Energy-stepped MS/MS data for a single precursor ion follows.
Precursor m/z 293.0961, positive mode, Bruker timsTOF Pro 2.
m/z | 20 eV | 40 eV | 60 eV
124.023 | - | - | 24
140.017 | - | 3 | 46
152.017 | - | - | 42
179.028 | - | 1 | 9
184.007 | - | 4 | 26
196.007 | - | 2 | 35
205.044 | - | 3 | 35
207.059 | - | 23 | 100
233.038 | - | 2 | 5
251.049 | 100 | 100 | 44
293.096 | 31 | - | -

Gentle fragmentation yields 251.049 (C11H11N2O3S+) as the main ion, while stronger fragmentation makes 207.059 (C10H11N2OS+) the main ion.
Adduct	[M+H]+
Fragments	251.049 C11H11N2O3S+; 207.059 C10H11N2OS+; 205.044 C10H9N2OS+
Formula	C14H16N2O3S
Smiles	Cc1c(C(=O)OC(C)C)sc2nc3n(c(=O)c12)CCC3
